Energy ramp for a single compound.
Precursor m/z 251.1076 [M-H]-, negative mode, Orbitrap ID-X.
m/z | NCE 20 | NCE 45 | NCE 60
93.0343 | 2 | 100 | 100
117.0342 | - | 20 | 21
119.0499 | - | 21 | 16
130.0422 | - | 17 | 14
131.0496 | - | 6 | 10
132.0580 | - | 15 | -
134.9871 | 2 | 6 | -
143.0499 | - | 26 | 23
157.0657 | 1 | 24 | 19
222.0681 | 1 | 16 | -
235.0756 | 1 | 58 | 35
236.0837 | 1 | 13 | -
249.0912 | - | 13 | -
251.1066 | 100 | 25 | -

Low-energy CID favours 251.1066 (C17H15O2-), whereas high-energy CID favours 93.0343 (C6H5O-).
Fragments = 157.0657 C11H9O-; 132.0580 C9H8O-; 130.0422 C9H6O-; 119.0499 C8H7O-; 117.0342 C8H5O-; 93.0343 C6H5O-
Formula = C17H16O2
Class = Lignans, neolignans and related compounds
Smiles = C=CC(C=Cc1ccc(O)cc1)c1ccc(O)cc1
Name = (-)-nyasol
